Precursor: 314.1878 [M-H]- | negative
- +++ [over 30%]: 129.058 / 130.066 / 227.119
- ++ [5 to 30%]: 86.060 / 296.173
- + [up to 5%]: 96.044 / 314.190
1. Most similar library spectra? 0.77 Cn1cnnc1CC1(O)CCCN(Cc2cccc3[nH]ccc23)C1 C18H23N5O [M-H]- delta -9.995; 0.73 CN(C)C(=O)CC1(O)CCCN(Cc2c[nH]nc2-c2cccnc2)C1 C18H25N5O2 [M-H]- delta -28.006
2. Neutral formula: C18H25N3O2
3. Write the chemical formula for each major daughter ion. 227.119 C14H15N2O-; 130.066 C9H8N-; 129.058 C9H7N-; 86.060 C4H8NO-
4. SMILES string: c12cccc(CN3CCCC(O)(CC(=O)N(C)C)C3)c1cc[nH]2
5. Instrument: Bruker timsTOF Pro 2
6. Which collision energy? 40 eV
7. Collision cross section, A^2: 170.3
